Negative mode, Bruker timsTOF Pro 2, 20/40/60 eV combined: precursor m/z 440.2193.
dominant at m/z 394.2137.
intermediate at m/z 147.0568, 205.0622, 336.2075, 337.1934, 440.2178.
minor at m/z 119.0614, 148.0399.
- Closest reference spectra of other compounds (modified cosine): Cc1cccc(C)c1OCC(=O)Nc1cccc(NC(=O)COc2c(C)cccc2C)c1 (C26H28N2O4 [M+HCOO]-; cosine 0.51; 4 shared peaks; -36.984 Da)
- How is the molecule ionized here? [M+HCOO]-
- What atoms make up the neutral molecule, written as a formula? C23H29N3O3
- What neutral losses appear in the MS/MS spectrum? CH2O2 (formic acid from the adduct) to 394.2137
- Degrees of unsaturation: 11
- Give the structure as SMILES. CC1(c2ccccc2)CCCN(C(=O)NCc2cccc(OCC(N)=O)c2)CC1
